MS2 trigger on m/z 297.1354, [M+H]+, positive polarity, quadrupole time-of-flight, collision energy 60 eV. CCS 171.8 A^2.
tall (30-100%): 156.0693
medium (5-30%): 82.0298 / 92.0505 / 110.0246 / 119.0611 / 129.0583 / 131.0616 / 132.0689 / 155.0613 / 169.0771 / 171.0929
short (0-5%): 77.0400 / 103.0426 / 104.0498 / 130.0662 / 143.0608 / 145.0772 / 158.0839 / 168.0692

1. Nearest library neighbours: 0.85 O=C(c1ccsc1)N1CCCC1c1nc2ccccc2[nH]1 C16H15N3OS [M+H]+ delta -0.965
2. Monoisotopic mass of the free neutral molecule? 296.1273
3. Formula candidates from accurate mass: C11H19F3N4S (-0.4 ppm), C10H22Cl2N6 (-0.6 ppm), C13H17FN4O3 (-1.2 ppm), C16H16N4O2 (+2.7 ppm), C12H21FO7 (+3.4 ppm); 29 CHNOPSFCl formulas within 10 ppm
4. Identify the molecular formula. C16H16N4O2
5. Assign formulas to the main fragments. 171.0929 C11H11N2+; 169.0771 C11H9N2+; 156.0693 C10H8N2+; 155.0613 C10H7N2+; 132.0689 C8H8N2+; 131.0616 C8H7N2+; 119.0611 C7H7N2+; 110.0246 C5H4NO2+
6. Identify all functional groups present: amide, benzene ring, pyrrolidine, imidazole
7. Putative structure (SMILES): Cc1cc(C(=O)N2CCCC2c2nc3ccccc3[nH]2)on1
